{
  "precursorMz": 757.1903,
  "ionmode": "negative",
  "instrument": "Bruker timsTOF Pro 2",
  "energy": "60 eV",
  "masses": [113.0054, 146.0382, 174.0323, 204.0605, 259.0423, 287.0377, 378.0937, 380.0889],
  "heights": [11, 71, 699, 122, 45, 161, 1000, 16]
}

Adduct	[2M-H]-
Neutral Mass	379.0991
Formula	C20H17N3O3S
Precursor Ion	C40H33N6O6S2-
Smiles	Cc1nnc(SCc2cc(=O)oc3cc(O)ccc23)n1Cc1ccccc1
Name	4-{[(4-benzyl-5-methyl-4H-1,2,4-triazol-3-yl)sulfanyl]methyl}-7-hydroxy-2H-chromen-2-one
